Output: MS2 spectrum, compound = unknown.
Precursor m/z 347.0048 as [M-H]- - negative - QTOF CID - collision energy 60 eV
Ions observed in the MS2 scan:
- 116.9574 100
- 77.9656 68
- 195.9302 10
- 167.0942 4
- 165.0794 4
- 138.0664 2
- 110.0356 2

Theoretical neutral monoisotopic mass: 348.0118
Dominant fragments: 195.9302 C4H3ClNO2S2-; 167.0942 C7H11N4O-; 165.0794 C7H9N4O-; 116.9574 C4H2ClS-; 77.9656 NO2S-
Product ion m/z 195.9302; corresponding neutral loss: C7H9N3O
Give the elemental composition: C11H13ClN4O3S2
Determine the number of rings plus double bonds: 7
Chemical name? 5-{1-[(3-chlorothiophen-2-yl)sulfonyl]piperidin-4-yl}-2,3-dihydro-1H-1,2,4-triazol-3-one
Best-matching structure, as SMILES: O=c1nc(C2CCN(S(=O)(=O)c3sccc3Cl)CC2)[nH][nH]1
